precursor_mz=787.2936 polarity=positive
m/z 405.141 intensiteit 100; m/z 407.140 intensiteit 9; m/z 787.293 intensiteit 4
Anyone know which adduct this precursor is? [2M+Na]+. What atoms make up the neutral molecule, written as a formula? C22H23FN2OS. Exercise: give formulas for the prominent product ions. 405.141 C22H23FN2NaOS+. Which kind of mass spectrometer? Bruker timsTOF Pro 2. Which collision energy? 20 eV. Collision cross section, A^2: 265.7.
